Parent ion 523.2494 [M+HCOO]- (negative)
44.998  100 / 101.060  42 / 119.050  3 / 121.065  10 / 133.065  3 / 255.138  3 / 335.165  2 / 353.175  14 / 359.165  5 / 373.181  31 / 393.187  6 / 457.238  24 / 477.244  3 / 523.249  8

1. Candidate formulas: C18H36ClFN10S (-1.2 ppm), C20H37Cl2FN8 (+2.0 ppm), C23H40F2N2O2S2 (+2.7 ppm), C14H37F2N10O2PS (-3.2 ppm), C27H36F2O5 (-3.9 ppm); 88 CHNOPSFCl formulas within 5 ppm
2. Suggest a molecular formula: C27H36F2O5
3. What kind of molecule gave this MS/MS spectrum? Pregnane steroids
4. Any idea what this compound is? diflucortolone valerate
5. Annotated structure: CCCCC(=O)OCC(=O)C1C(C)CC2C3CC(F)C4=CC(=O)C=CC4(C)C3(F)C(O)CC21C
6. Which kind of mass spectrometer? Orbitrap ID-X
7. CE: merged NCE 20/30/60
